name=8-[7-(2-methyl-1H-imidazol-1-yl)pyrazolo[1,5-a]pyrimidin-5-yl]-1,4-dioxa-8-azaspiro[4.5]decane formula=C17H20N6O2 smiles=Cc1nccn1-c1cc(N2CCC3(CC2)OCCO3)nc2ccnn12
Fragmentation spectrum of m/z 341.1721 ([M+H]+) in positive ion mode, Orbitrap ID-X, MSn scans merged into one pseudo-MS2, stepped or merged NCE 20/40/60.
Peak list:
strong (>30%): 341.1715 [C17H21N6O2+] 227.1038 [C11H11N6+]
medium (5-30%): 297.1455 [C15H17N6O+] 186.0774 [C9H8N5+] 132.0555 106.0286 99.0439 [C5H7O2+] 93.0446 83.0602 [C4H7N2+] 79.0289 [C4H3N2+] 55.0178 [C3H3O+]
weak (<5%): 300.1453 219.0198 200.0929 [C10H10N5+] 120.0555 [C6H6N3+] 79.0414 [C5H5N+] 78.0336 [C5H4N+] 64.0181 [C4H2N+]
